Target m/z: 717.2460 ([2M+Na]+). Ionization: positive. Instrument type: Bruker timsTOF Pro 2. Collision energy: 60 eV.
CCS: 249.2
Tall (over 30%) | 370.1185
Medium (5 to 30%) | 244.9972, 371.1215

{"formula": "C15H20F3N3OS"}
